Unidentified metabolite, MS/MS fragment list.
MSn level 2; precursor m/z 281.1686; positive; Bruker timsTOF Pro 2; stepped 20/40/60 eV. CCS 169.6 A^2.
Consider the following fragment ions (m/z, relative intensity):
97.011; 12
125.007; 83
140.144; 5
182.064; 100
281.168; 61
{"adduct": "[M+H]+", "neutral_mass": "280.1609", "formula": "C15H24N2OS", "groups": "amide; tertiary amine; piperidine; thiophene", "smiles": "Cc1cc(C(=O)NC(C)CN2CCC(C)CC2)cs1"}
